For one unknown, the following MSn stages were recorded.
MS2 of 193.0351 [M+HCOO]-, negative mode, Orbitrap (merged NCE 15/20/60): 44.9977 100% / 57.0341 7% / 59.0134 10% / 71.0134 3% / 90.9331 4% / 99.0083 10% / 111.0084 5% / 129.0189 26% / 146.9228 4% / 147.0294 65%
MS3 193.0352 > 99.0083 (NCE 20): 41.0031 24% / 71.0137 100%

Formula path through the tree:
C6H9O7- -(C2H6O4)-> C4H3O3-
Formula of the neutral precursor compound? C5H8O5
Metabolite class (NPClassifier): Carbohydrates / Saccharides
Candidate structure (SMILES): O=C1OC(CO)C(O)C1O
Identify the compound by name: D-Ribono-1,4-lactone
